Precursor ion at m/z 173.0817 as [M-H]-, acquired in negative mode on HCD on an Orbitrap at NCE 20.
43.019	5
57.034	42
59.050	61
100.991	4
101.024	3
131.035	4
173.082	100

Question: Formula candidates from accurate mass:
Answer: C8H14O4 (-1.3 ppm)
Question: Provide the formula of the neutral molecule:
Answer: C8H14O4
Question: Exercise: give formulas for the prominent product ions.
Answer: 131.035 C5H7O4-, 59.050 C3H7O-, 57.034 C3H5O-, 43.019 C2H3O-
Question: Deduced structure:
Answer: CC(C)OC1(C(=O)O)CCOC1
